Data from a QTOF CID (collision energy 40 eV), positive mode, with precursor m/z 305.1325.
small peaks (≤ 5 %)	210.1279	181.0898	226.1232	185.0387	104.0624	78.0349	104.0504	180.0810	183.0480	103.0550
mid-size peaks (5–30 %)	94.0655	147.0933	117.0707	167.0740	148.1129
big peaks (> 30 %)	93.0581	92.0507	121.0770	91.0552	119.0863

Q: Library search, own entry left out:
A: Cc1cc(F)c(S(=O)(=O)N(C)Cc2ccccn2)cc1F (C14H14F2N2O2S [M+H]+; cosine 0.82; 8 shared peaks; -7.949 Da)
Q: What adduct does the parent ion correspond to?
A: [M+H]+
Q: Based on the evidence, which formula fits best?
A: C16H20N2O2S
Q: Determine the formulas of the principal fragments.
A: 121.0770 C7H9N2+, 93.0581 C6H7N+, 92.0507 C6H6N+
Q: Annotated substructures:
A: sulfonamide, benzene ring, pyridine
Q: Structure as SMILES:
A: CCCc1ccc(S(=O)(=O)N(C)Cc2ccccn2)cc1
